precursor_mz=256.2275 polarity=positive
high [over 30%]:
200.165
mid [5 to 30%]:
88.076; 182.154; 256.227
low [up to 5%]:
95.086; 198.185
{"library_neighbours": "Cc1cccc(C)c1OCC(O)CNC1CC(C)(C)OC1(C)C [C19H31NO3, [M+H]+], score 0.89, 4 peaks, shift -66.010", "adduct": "[M+H]+", "formula": "C15H29NO2", "fragments": "200.165 C11H22NO2+; 182.154 C11H20NO+; 88.076 C4H10NO+", "rdbe": "2", "name": "[(1s,4s)-4-[(2,2,5,5-tetramethyloxolan-3-yl)amino]cyclohexyl]methanol", "smiles": "CC1(C)CC(NC2CCC(CO)CC2)C(C)(C)O1", "instrument": "Bruker timsTOF Pro 2", "collision_energy": "20 eV", "ccs": "165.7"}
